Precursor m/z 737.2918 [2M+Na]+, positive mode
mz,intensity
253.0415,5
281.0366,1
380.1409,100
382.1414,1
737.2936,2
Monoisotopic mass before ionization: 357.1511. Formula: C19H23N3O2S. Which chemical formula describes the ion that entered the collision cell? C38H46N6NaO4S2+. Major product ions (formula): 253.0415 C12H10N2NaOS+. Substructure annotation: amide, benzene ring, piperidine, thiazole. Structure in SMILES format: c1(C(=O)NC(C)C(=O)N2CCCCC2C)ncsc1-c1ccccc1. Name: N-[1-(2-methylpiperidin-1-yl)-1-oxopropan-2-yl]-5-phenyl-1,3-thiazole-4-carboxamide. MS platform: Bruker timsTOF Pro 2. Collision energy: 20/40/60 eV combined. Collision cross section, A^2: 264.3.
